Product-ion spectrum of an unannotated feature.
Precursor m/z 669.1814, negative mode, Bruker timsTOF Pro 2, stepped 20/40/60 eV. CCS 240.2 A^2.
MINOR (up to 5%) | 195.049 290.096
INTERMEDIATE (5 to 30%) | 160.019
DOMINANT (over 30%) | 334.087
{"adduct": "[2M-H]-", "formula": "C15H17N3O4S", "smiles": "Cn1cc(NS(=O)(=O)c2cc(C(=O)O)cc3c2CCCC3)cn1"}
